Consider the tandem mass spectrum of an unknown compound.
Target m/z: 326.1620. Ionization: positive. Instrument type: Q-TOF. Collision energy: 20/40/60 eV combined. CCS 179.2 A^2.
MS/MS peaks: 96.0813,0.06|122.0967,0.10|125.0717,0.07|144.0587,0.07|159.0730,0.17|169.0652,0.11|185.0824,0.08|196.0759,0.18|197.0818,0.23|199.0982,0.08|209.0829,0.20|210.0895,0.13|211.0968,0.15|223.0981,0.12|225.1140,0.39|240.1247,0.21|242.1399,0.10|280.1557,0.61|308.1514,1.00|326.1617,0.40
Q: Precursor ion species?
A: [M+H]+
Q: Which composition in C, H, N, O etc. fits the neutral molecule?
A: C17H19N5O2
Q: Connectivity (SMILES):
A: c1ncncc1-c1ccnc(C2CCN(C(=O)C(O)C=C)CC2)n1
